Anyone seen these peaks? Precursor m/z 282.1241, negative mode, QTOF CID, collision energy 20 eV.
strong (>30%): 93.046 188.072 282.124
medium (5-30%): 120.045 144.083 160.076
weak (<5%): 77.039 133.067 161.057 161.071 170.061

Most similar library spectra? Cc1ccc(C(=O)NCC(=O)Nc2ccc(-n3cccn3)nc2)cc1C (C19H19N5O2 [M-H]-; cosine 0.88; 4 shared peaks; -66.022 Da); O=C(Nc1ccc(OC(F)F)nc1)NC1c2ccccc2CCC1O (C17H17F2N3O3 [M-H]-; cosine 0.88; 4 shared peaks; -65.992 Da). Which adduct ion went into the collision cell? [M-H]-. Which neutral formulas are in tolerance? C16H17N3O2 (-2.5 ppm), C9H17N9S (-4.9 ppm), C13H18FN3O3 (-6.5 ppm), C14H22NO3P (-8.3 ppm), C15H22ClNO2 (-8.9 ppm); 20 CHNOPSFCl formulas within 10 ppm. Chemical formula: C16H17N3O2. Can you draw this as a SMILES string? O=C(CCCNC(=O)c1ccccc1)Nc1cccnc1.
